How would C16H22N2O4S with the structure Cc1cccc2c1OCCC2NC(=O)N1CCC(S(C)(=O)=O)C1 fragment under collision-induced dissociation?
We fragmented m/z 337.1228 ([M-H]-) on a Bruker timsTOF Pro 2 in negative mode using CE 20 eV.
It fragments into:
INTENSE (over 30%): 78.986 [CH3O2S-] 162.092 [C10H12NO-]
MODERATE (5 to 30%): 107.051 [C7H7O-] 148.044 [C5H10NO2S-] 205.098 [C11H13N2O2-] 309.091 [C14H17N2O4S-] 337.123 [C16H21N2O4S-]
FAINT (up to 5%): 63.963 [O2S-] 188.071 [C11H10NO2-]
